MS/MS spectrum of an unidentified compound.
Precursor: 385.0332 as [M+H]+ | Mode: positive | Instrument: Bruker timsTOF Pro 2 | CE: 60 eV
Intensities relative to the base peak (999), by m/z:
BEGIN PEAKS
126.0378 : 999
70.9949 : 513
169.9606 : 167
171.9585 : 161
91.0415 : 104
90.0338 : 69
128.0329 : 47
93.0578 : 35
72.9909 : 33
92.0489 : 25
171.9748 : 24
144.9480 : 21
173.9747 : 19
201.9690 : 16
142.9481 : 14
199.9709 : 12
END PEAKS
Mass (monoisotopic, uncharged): 384.0256
What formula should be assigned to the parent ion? C14H18BrN4O2S+
Give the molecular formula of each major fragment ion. 169.9606 C6H5BrN+; 126.0378 C6H8NS+; 93.0578 C6H7N+; 91.0415 C6H5N+; 90.0338 C6H4N+
Give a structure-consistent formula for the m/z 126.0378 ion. C6H8NS+
Neutral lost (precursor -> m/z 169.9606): C8H13N3O2S
From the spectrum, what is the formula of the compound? C14H17BrN4O2S
What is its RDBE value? 8
Anyone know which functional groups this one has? methoxy, urea, pyridine, thiazole, aryl bromide
What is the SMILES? n1cc(Br)cc(CNC(=O)NCc2csc(CC)n2)c1OC
